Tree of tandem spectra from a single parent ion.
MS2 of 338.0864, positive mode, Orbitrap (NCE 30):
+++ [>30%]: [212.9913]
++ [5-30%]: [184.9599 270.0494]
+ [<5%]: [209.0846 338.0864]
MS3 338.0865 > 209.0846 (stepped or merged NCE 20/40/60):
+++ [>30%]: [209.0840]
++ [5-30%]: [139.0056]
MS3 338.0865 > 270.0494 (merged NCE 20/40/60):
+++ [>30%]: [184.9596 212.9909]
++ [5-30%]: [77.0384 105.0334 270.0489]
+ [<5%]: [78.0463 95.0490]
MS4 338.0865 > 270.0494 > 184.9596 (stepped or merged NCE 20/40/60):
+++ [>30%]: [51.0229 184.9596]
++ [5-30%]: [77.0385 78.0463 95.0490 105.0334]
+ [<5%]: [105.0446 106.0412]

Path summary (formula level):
C15H21BrN3O+ -(C3H4N2)-> C12H17BrNO+ -(C5H11N)-> C7H6BrO+
Adduct	[M+H]+
Formula	C15H20BrN3O
Name	N-(3-bromo-4-ethoxybenzyl)-3-(1H-imidazol-1-yl)propan-1-amine
Smiles	CCOc1ccc(CNCCCn2ccnc2)cc1Br
